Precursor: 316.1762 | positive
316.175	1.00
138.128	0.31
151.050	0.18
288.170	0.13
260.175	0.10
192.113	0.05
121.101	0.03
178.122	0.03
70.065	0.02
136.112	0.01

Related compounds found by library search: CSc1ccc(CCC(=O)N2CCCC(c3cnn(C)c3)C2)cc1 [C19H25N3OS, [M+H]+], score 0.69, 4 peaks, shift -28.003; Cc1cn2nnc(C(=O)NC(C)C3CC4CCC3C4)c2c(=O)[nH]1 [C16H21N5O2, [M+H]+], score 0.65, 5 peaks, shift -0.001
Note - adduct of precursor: [M+H]+
What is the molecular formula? C16H21N5O2
DBE: 9
Suggested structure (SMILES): [nH]1c(C)cn2nnc(C(=O)N3CCCC3C3CCCC3)c2c1=O
MS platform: Orbitrap ID-X
CE: 15% (normalized)
